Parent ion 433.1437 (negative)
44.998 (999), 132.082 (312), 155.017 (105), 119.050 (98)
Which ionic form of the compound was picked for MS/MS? [M+HCOO]-
Determine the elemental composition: C20H24N2O4S
Peak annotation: 155.017 C7H7O2S-; 132.082 C9H10N-; 119.050 C8H7O-
Elucidated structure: CC1CN(C(=O)NCc2ccc(S(C)(=O)=O)cc2)CC(c2ccccc2)O1
Which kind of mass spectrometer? Orbitrap ID-X
Collision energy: NCE 60%
